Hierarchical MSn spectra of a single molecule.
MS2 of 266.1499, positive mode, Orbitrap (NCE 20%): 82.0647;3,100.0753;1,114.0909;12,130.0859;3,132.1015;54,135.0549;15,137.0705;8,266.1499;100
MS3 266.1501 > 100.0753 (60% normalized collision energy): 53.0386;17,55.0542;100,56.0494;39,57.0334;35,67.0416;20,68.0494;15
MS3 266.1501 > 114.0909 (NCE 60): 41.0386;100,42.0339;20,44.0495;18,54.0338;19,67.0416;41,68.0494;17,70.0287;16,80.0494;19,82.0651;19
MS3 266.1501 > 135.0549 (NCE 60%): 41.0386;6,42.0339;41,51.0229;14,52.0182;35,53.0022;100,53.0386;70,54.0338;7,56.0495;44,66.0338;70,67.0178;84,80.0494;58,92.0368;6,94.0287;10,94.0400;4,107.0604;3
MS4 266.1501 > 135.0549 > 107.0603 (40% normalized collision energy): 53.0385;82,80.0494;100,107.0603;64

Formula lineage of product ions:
C13H20N3O3+ -(C8H10N2O2)-> C5H10NO+
C13H20N3O3+ -(C7H8N2O2)-> C6H12NO+
C13H20N3O3+ -(C6H13NO2)-> C7H7N2O+ -(CO)-> C6H7N2+
Adduct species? [M+H]+. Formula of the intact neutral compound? C13H19N3O3. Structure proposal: COC1CC(CO)N(C(=O)c2cnc(C)nc2C)C1.
